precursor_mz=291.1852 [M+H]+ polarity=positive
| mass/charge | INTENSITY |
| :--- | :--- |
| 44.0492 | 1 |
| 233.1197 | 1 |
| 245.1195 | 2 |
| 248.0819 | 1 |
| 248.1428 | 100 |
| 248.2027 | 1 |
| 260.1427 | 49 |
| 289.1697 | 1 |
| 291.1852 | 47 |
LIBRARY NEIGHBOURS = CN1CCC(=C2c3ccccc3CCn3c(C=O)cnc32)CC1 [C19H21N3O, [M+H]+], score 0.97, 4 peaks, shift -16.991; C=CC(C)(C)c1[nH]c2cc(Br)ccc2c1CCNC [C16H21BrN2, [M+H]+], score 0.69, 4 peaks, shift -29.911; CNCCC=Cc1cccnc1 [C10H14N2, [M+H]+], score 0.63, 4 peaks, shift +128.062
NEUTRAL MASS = 290.1783
CANDIDATE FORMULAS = C10H20F2N8 (+0.1 ppm), C12H23F5N2 (-0.7 ppm), C12H26N4O2S (+1.0 ppm), C20H22N2 (-1.3 ppm), C7H21F3N8O (-3.9 ppm)
FORMULA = C20H22N2
PRECURSOR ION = C20H23N2+
FRAGMENTS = 260.1427 C19H18N+; 248.1428 C18H18N+
CLASS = Benzocycloheptapyridines
NAME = Azatadine
SMILES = CN1CCC(=C2c3ccccc3CCc3cccnc32)CC1
INSTRUMENT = Orbitrap ID-X
COLLISION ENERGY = NCE 20%
